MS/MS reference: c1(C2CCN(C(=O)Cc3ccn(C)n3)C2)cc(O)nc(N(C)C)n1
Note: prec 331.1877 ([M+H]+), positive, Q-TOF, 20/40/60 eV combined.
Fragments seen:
95.061|38.7 [C5H7N2+]
110.061|17.2 [C6H8NO+]
123.056|17.1 [C6H7N2O+]
178.099|25.6 [C9H12N3O+]
180.114|41.2 [C9H14N3O+]
192.114|5.8 [C10H14N3O+]
209.140|98.7 [C10H17N4O+]
331.188|100.0 [C16H23N6O2+]
